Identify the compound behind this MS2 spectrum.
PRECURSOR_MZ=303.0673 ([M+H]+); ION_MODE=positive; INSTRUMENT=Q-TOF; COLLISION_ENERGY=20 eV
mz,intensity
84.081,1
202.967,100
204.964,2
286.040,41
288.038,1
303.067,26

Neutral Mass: 302.0589
Fragments: 286.040 C13H14Cl2NO2+, 202.967 C8H5Cl2O2+
Formula: C13H16Cl2N2O2
Smiles: Clc1cc(C(=O)N2CCCC(N)C2)c(OC)cc1Cl
